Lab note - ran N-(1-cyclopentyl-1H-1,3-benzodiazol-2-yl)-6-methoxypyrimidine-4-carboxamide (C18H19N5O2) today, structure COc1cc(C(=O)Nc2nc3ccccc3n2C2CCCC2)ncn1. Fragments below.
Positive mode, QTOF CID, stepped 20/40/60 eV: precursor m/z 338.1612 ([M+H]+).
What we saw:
70.0297:4 111.0562:26 132.0567:4 160.0517:54 228.1142:2 270.0996:56 338.1626:100
Ion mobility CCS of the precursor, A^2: 179.6
